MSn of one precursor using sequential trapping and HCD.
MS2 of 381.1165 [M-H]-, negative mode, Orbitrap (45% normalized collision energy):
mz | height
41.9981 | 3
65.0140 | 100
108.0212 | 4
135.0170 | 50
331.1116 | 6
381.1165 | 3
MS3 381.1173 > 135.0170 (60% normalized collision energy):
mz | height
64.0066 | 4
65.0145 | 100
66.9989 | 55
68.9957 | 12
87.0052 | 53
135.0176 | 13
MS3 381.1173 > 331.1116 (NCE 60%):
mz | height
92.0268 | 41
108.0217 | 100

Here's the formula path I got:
C17H16F3N4O3- -(C13H14N2O3)-> C4H2F3N2-
C17H16F3N4O3- -(FHNO)-> C17H15F2N3O2-
1. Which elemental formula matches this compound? C17H17F3N4O3
2. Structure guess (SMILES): Cc1c(NC(=O)c2cc(C(F)(F)F)[nH]n2)cccc1C(=O)N1CCOCC1
